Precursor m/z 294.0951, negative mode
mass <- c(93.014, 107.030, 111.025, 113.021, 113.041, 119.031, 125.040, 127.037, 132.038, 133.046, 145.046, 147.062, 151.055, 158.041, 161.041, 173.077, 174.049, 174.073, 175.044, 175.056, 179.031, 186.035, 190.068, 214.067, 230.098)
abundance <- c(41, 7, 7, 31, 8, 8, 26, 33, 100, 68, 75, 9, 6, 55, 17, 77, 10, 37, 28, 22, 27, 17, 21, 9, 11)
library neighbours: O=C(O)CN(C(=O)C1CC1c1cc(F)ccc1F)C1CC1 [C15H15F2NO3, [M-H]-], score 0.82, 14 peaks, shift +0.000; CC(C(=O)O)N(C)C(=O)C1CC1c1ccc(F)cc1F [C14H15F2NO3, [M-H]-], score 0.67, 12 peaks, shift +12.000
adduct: [M-H]-
formula: C15H15F2NO3
smiles: O=C(O)CN(C(=O)C1CC1c1ccc(F)cc1F)C1CC1
instrument: Bruker timsTOF Pro 2
collision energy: 40 eV
ccs: 166.1
